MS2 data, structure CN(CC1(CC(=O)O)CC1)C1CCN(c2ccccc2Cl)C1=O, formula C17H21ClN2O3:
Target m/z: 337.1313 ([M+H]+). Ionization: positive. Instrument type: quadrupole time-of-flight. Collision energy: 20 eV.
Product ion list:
113.060 <22>(C6H9O2+)  126.092 <32>(C7H12NO+)  140.027 <56>(C7H7ClN+)  194.037 <30>(C10H9ClNO+)  197.085 <56>(C10H14ClN2+)  225.080 <1000>(C11H14ClN2O+)  237.080 <104>(C12H14ClN2O+)  277.111 <24>(C15H18ClN2O+)
291.127 <27>(C16H20ClN2O+)  319.122 <600>(C17H20ClN2O2+)  337.132 <712>(C17H22ClN2O3+)
Collision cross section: 174.4
